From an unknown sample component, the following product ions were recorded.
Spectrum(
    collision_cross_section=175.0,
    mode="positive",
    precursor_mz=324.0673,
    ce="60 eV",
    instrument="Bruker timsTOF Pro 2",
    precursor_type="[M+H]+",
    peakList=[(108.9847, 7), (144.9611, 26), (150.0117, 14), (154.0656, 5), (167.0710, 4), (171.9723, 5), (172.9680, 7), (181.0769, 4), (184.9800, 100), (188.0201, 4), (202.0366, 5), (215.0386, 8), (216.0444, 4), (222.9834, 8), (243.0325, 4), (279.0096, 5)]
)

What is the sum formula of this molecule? C15H15Cl2N3O
Annotated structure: CCNC(=O)c1nn(-c2ccc(Cl)cc2Cl)c2c1CCC2
